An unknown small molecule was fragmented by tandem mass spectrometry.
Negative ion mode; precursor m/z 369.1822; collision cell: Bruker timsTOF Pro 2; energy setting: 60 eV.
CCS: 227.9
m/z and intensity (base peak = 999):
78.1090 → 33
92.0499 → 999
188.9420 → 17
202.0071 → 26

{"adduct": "[M-H]-", "formula": "C21H26N2O4", "smiles": "O=C(CC1=CCCCC1)Nc1ccc(C(=O)N2CCC(C(=O)O)CC2)cc1"}
